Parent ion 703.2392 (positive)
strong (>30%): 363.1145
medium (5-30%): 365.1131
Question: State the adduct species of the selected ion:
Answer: [2M+Na]+
Question: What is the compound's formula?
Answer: C19H20N2O2S
Question: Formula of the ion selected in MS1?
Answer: C38H40N4NaO4S2+
Question: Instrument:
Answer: Bruker timsTOF Pro 2
Question: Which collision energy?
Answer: 20 eV
Question: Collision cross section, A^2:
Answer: 250.0
